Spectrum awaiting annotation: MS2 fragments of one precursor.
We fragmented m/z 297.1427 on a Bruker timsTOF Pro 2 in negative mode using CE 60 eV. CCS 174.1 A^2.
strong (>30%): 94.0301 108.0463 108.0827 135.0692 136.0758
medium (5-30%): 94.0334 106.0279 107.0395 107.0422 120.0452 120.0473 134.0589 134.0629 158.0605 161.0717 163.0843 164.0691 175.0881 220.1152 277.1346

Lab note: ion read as [M-H]-, so M = 297.1427 + 1.0073 = 298.1500 Da.
Against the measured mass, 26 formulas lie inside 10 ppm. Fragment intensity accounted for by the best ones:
C8H20F2N8S 0.0 ppm, 93%
C15H20F2N2O2 +2.3 ppm, 98%
C15H23FN2OS -5.2 ppm, 97%
C8H17F3N8O +7.5 ppm, 86%
Rather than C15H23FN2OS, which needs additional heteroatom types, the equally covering C15H20F2N2O2 is selected (+2.3 ppm, RDBE 6).
Identify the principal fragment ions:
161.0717 C9H9N2O-, loss of C6H10F2O
158.0605 C10H8NO-, loss of C5H11F2NO
136.0758 C8H10NO-, loss of C7H9F2NO
135.0692 C8H9NO-, loss of C7H10F2NO
134.0589 C8H8NO-, loss of C7H11F2NO
120.0452 C7H6NO-, loss of C8H13F2NO
94.0301 C5H4NO-, loss of C10H15F2NO
Possible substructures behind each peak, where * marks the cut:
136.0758 *c1cc(O)nc(C(C)C)c1
135.0692 *c1cc(O)nc(C(C)C)c1
134.0589 *c1cc(O)nc(C(C)C)c1
94.0301 *c1cc(*)nc(O)c1
Verdict: 4-(4,4-difluoro-3-methylpiperidine-1-carbonyl)-6-(propan-2-yl)pyridin-2-ol, formula C15H20F2N2O2, SMILES CC(C)c1cc(C(=O)N2CCC(F)(F)C(C)C2)cc(O)n1.
